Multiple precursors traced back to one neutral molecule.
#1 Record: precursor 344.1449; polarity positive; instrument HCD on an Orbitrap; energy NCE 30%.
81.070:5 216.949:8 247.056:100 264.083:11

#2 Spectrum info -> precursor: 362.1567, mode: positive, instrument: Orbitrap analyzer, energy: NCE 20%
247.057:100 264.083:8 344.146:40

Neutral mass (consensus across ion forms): 361.1482 from 344.1449 as [M+H-H2O]+, 361.1494 from 362.1567 as [M+H]+
1. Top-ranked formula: C20H21F2NO3
2. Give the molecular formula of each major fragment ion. from the [M+H-H2O]+ precursor, 264.083 C14H12F2NO2+; 247.056 C14H9F2O2+; 81.070 C6H9+
3. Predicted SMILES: COc1ccc(-c2ccc(C(=O)NCCC3(O)CCC3)c(F)c2)c(F)c1
4. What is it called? 2',3-difluoro-N-[2-(1-hydroxycyclobutyl)ethyl]-4'-methoxy-[1,1'-biphenyl]-4-carboxamide
